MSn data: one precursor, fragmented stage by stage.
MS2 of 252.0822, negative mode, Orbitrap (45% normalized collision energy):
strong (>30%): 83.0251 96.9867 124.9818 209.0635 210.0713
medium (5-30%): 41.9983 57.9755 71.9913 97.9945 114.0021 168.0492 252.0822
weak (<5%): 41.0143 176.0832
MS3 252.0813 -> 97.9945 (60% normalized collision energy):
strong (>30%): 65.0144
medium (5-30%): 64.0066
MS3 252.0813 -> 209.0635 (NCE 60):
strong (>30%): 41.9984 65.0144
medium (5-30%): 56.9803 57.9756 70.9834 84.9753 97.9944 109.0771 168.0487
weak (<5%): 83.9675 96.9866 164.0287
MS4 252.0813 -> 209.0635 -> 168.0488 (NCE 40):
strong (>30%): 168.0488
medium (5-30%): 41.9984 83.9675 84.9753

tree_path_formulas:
C11H14N3O2S- -(C8H12NO2)-> C3H2N2S-
Adduct: [M-H]-
Formula: C11H15N3O2S
Smiles: CC(=O)Nc1nc(C(=O)N2CCCCC2)cs1
